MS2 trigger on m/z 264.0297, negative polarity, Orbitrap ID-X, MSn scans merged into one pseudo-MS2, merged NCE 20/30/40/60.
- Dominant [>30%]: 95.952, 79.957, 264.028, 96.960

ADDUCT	[M-H]-
NEUTRAL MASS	265.0369
FORMULA	C7H11N3O6S
FRAGMENTS	96.960 HO4S-; 95.952 O4S-; 79.957 O3S-
NAME	Avibactam
SMILES	NC(=O)C1CCC2CN1C(=O)N2OS(=O)(=O)O
